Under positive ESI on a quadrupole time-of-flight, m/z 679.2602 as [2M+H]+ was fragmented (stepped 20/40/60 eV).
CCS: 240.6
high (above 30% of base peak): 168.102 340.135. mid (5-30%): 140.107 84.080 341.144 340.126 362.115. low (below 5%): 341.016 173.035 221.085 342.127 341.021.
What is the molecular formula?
C15H21N3O4S
Give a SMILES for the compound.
CCC(=O)N1CCCCC1C(=O)Nc1nc(CC(=O)OC)cs1
